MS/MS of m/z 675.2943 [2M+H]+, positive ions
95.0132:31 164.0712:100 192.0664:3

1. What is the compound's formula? C19H19N3O3
2. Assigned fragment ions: 192.0664 C10H10NO3+, 164.0712 C9H10NO2+, 95.0132 C5H3O2+
3. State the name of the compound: N-[(4-cyanophenyl)methyl]-1-(furan-2-carbonyl)-N-methylpyrrolidine-2-carboxamide
4. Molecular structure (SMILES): CN(Cc1ccc(C#N)cc1)C(=O)C1CCCN1C(=O)c1ccco1
5. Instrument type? Bruker timsTOF Pro 2
6. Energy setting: 60 eV
7. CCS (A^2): 233.1
